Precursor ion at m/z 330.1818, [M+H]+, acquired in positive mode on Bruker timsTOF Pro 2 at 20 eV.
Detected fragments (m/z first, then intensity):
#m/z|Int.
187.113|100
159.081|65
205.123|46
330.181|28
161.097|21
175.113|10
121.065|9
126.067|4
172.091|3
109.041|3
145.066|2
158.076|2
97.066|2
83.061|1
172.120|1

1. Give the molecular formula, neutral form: C18H23N3O3
2. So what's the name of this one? N-[(4-methoxyphenyl)(oxan-4-yl)methyl]-5-methyl-1H-pyrazole-4-carboxamide
3. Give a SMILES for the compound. COc1ccc(C(NC(=O)c2cn[nH]c2C)C2CCOCC2)cc1
